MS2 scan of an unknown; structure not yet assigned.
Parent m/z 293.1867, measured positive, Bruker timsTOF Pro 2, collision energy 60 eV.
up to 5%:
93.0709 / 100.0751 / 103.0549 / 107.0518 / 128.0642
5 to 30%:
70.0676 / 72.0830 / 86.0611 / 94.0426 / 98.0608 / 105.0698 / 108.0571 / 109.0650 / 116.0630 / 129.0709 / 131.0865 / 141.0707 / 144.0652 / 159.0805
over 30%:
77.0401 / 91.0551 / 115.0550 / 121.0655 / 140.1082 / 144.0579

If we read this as [M+H]+, the neutral should be 293.1867 - 1.0073 = 292.1794 Da.
Within 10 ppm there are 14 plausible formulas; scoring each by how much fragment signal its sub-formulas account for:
C16H24N2O3 +2.5 ppm, 92%
C14H21FN6 -6.0 ppm, 78%
C9H21FN8O2 +7.8 ppm, 54%
C11H22F2N6O -9.9 ppm, 44%
For C16H24N2O3, m/z 140.1082 corresponds to C8H14NO+; C14H21FN6 offers no such fragment.
best_formula=C16H24N2O3 ppm_error=+2.5 rdbe=6
Observed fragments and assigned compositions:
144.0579 C10H8O+, loss of C6H17N2O2
121.0655 C8H9O+, loss of C8H16N2O2
115.0550 C9H7+, loss of C7H18N2O3
91.0551 C7H7+, loss of C9H18N2O3
77.0401 C6H5+, loss of C10H20N2O3; phenyl
Substructure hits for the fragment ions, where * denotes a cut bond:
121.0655 *COc1ccccc1C
91.0551 *c1ccccc1C
77.0401 *c1ccccc1*
Output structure Cc1ccccc1OCCCC(=O)NCC(C)(C)C(N)=O, formula C16H24N2O3.
